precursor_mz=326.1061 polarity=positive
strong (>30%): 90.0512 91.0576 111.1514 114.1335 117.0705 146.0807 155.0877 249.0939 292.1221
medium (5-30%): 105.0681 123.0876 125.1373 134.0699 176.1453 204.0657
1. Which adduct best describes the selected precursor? [M+H]+
2. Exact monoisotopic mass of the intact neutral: 325.0984
3. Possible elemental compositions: C10H18Cl2FN7 (+1.1 ppm), C15H19NO5S (+1.3 ppm), C9H20N5O4PS (+4.5 ppm), C13H22ClFNO3P (-6.7 ppm), C15H16FNO6 (+8.2 ppm); 58 CHNOPSFCl formulas within 10 ppm
4. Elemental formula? C15H19NO5S
5. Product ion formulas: 249.0939 C14H17O2S+; 146.0807 C6H12NO3+; 117.0705 C9H9+
6. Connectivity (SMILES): OC(=O)C(NS(=O)(=O)C1CC1c1ccccc1)C1CCCO1
7. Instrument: Bruker timsTOF Pro 2
8. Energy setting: 20/40/60 eV combined
9. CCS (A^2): 181.3
